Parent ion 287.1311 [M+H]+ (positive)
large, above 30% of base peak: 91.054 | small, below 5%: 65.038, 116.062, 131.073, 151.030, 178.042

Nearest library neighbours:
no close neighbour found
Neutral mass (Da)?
286.1237
Q: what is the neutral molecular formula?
C17H19ClN2
Any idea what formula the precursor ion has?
C17H20ClN2+
Exercise: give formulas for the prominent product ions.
91.054 C7H7+
The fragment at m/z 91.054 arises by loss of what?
C10H13ClN2
Predicted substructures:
primary amine; tertiary amine; benzene ring; pyrrolidine; aryl chloride
Enter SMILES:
NC1CN(Cc2ccccc2)CC1c1ccc(Cl)cc1
MS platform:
Orbitrap ID-X
CE:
60% (normalized)
